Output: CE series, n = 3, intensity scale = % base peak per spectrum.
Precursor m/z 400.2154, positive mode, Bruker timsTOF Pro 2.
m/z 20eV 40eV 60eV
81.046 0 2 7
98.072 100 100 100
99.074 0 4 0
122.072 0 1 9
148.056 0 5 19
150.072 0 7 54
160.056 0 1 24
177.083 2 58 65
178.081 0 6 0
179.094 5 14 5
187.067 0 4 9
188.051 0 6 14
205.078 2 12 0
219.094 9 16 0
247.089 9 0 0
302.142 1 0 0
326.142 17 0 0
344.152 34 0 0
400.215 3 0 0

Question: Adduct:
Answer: [M+H]+
Question: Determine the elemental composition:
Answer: C21H26FN5O2
Question: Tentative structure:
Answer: C(Cc1c[nH]c2cc(F)ccc12)(NC(C)=O)C(=O)Nc1cc(C)nn1C(C)(C)C
